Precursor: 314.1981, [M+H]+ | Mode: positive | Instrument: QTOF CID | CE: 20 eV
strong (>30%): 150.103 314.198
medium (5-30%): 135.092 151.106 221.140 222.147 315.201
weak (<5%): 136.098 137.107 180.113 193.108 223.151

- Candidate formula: C17H23N5O
- Parent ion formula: C17H24N5O+
- 2D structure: c1ccc(CN(CC)C2CCCN(c3cnn(C)c3)C2=O)nc1
